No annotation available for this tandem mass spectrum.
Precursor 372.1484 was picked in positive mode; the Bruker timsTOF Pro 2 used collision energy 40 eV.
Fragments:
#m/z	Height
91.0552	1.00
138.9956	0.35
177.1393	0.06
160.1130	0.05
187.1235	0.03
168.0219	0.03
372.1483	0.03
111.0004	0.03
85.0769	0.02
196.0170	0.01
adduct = [M+H]+
neutral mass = 371.1401
precursor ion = C20H23ClN3O2+
fragments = 177.1393 C11H17N2+, 138.9956 C7H4ClO+, 91.0552 C7H7+
diagnostic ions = 91.0552 = benzyl/tropylium
formula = C20H22ClN3O2
rdbe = 11
groups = amide; tertiary amine; benzene ring; pyrrolidine; aryl chloride
name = N-(1-benzylpyrrolidin-3-yl)-2-[(3-chlorophenyl)formamido]acetamide
smiles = O=C(CNC(=O)c1cccc(Cl)c1)NC1CCN(Cc2ccccc2)C1
